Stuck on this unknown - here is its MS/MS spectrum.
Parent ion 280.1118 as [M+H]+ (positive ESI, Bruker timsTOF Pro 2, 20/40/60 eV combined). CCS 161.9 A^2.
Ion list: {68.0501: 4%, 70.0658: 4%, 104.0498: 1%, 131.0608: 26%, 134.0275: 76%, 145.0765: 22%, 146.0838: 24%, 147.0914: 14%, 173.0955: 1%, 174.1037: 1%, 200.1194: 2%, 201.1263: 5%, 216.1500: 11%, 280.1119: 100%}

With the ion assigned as [M+H]+, the free molecule has mass 280.1118 - 1.0073 = 279.1045.
Mass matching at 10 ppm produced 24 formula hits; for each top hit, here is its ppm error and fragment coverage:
C11H11F2N7 +0.4 ppm, 91%
C13H17N3O2S +1.3 ppm, 100%
C8H12F3N7O -3.7 ppm, 78%
C13H14FN3O3 +9.3 ppm, 94%
Record: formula C13H17N3O2S; mass accuracy +1.3 ppm; RDBE 7; chosen by fragment support.
Fragments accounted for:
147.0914 C9H11N2+, loss of C4H7NO2S
146.0838 C9H10N2+, loss of C4H8NO2S
145.0765 C9H9N2+, loss of C4H9NO2S
134.0275 C4H8NO2S+, loss of C9H10N2
131.0608 C8H7N2+, loss of C5H11NO2S
70.0658 C4H8N+, loss of C9H10N2O2S; pyrrolinium (proline/pyrrolidine immonium)
68.0501 C4H6N+, loss of C9H12N2O2S
Putative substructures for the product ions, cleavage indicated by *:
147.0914 *n1cnc2cc(C)c(C)cc21
146.0838 *n1cnc2cc(C)c(C)cc21
145.0765 *n1cnc2cc(C)c(C)cc21
134.0275 *S(=O)(=O)N1CCCC1
Conclusion: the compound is Cc1cc2ncn(S(=O)(=O)N3CCCC3)c2cc1C, formula C13H17N3O2S.
